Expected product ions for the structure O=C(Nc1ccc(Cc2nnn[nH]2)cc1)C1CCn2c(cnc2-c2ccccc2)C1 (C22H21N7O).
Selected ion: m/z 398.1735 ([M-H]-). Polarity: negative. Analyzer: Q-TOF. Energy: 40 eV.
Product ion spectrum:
m/z 67.019, intensità 7 <C4H3O->
m/z 118.065, intensità 6 <C8H8N->
m/z 119.061, intensità 84 <C7H7N2->
m/z 131.061, intensità 18 <C8H7N2->
m/z 143.061, intensità 4 <C9H7N2->
m/z 144.056, intensità 4 <C8H6N3->
m/z 145.064, intensità 5 <C10H9O->
m/z 146.072, intensità 23 <C8H8N3->
m/z 156.069, intensità 7 <C10H8N2->
m/z 187.087, intensità 13
m/z 195.092, intensità 27 <C13H11N2->
m/z 197.108, intensità 14 <C13H13N2->
m/z 199.088, intensità 20 <C12H11N2O->
m/z 223.087, intensità 70 <C14H11N2O->
m/z 271.111, intensità 4
m/z 272.118, intensità 8 <C18H14N3->
m/z 343.158, intensità 41
m/z 355.158, intensità 100
m/z 370.169, intensità 10
m/z 398.174, intensità 12 <C22H20N7O->
